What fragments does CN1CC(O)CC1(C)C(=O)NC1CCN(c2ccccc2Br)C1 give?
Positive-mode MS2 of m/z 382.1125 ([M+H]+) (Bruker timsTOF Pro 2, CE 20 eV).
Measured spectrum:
96.081 53 C6H10N+
114.092 999 C6H12NO+
269.029 96 C11H14BrN2O+
382.113 879 C17H25BrN3O2+
Collision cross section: 181.6
